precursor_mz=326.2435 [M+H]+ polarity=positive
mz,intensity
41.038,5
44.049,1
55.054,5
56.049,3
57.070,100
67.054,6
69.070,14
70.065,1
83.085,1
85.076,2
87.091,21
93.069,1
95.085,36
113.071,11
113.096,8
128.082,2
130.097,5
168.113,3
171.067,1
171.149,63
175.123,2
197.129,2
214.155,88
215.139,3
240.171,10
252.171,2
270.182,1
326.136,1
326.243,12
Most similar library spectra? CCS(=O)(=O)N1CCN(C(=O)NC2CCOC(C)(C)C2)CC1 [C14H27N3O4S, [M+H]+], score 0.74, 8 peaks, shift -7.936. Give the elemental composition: C17H31N3O3. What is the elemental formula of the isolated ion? C17H32N3O3+. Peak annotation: 214.155 C10H20N3O2+, 171.149 C9H19N2O+, 95.085 C7H11+, 87.091 C4H11N2+, 57.070 C4H9+. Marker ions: 57.070 = butyl cation. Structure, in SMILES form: CC1(C)CC(NC(=O)N2CCN(C(=O)C(C)(C)C)CC2)CCO1. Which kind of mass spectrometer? Orbitrap ID-X. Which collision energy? merged NCE 20/30/60.
